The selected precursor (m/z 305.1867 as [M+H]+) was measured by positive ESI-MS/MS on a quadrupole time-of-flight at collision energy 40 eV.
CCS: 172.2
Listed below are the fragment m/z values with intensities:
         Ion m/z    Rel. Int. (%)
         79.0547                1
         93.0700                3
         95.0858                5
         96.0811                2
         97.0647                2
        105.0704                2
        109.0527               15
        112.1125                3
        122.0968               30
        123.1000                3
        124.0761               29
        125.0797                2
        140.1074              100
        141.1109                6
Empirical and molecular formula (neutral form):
C17H24N2O3
Annotated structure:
COc1ccccc1NC(=O)CCC1CCN(C(C)=O)CC1
